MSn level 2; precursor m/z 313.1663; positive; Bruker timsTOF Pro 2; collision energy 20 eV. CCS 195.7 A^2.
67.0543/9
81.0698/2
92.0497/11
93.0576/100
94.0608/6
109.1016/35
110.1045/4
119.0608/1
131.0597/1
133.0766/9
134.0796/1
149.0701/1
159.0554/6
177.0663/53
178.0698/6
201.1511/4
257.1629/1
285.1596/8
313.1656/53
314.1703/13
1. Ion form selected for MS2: [M+H]+
2. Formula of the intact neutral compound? C17H20N4O2
3. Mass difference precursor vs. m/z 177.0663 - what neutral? C8H12N2
4. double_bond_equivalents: 10
5. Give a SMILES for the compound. O=C(OCC1CC2CCC1C2)c1cn(Cc2cccnc2)nn1
